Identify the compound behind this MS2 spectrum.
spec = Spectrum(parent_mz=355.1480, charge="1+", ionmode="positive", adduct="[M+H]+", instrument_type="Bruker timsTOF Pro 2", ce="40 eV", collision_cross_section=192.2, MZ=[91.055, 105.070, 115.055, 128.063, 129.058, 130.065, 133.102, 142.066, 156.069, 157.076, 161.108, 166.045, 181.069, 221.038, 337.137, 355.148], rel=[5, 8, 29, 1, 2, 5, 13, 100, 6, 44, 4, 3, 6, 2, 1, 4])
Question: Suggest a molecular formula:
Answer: C20H22N2O2S
Question: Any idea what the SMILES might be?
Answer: CC(C)(C)c1ccc(S(=O)(=O)NCc2nccc3ccccc23)cc1
